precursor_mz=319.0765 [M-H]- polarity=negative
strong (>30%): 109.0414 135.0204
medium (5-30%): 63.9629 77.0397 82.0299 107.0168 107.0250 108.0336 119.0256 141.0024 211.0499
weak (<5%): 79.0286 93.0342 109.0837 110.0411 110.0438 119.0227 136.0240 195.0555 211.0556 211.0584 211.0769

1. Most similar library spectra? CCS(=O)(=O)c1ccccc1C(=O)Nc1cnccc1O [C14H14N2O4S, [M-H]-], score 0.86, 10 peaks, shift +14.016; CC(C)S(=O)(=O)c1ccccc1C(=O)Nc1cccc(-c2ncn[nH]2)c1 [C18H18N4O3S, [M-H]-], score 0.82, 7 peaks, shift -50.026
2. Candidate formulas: C11H19ClF2O6 (-0.1 ppm), C7H16Cl2F2N8 (-1.6 ppm), C15H16N2O4S (+2.2 ppm), C20H13FO3 (-3.4 ppm); 80 CHNOPSFCl formulas within 10 ppm
3. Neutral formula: C15H16N2O4S
4. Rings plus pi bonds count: 9
5. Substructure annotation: amide; sulfone; benzene ring; pyridine
6. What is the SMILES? CC(C)S(=O)(=O)c1ccccc1C(=O)Nc1cccnc1O
7. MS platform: Bruker timsTOF Pro 2
8. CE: 60 eV
9. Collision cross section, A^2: 170.7
